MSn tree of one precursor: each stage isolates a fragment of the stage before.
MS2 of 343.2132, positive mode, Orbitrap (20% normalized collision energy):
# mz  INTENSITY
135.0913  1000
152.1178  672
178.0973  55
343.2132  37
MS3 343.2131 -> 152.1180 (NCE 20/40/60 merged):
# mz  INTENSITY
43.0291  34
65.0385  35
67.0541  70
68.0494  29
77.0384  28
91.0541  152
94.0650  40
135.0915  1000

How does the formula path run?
C19H27N4O2+ -(C11H13NO2)-> C8H14N3+
adduct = [M+H]+
formula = C19H26N4O2
smiles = CCCCOc1ccc(NC(=O)NCc2cc(C3CC3)n(C)n2)cc1
